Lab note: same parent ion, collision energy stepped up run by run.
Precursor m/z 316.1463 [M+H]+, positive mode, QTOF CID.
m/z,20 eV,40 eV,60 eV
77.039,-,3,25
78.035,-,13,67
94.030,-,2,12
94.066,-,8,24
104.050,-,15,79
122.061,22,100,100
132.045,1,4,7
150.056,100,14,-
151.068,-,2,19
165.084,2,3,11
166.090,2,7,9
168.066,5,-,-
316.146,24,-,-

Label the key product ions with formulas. 165.084 C9H10FN2+; 151.068 C8H8FN2+; 150.056 C8H8NO2+; 94.066 C6H8N+. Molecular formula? C17H18FN3O2. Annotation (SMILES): CCOc1cccnc1C(=O)N1CCN(C)c2ccc(F)cc21.
